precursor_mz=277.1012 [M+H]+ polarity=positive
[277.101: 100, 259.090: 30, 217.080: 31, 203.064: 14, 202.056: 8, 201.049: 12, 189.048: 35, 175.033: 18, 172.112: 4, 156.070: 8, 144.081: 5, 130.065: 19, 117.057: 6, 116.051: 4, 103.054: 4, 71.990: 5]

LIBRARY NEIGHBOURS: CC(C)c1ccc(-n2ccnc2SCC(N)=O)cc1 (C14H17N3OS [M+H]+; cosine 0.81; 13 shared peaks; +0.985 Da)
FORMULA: C14H16N2O2S
FRAGMENTS: 259.090 C14H15N2OS+, 217.080 C12H13N2S+, 189.048 C10H9N2S+
RDBE: 8
GROUPS: carboxylic acid, thioether, benzene ring, imidazole
SMILES: CC(C)c1ccc(-n2ccnc2SCC(=O)O)cc1
INSTRUMENT: Bruker timsTOF Pro 2
COLLISION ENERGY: stepped 20/40/60 eV
CCS: 165.8
